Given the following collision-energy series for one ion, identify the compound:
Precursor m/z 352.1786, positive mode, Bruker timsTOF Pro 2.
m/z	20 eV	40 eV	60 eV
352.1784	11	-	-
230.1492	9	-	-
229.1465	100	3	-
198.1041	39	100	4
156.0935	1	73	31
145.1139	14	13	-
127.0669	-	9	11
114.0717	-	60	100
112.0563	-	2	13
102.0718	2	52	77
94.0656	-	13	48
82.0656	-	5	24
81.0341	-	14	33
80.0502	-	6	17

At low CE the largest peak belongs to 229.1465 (C10H18FN4O+); by high CE, 114.0717 (C6H9FN+) is largest.
{"adduct": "[M+H]+", "fragments": "229.1465 C10H18FN4O+; 198.1041 C9H13FN3O+; 156.0935 C7H11FN3+; 145.1139 C7H14FN2+; 127.0669 C6H8FN2+; 114.0717 C6H9FN+; 112.0563 C6H7FN+; 102.0718 C5H9FN+", "formula": "C16H22FN5O3", "smiles": "Cc1nc(CN2CC(F)CC2CN(C)C(=O)NCc2ccoc2)no1"}
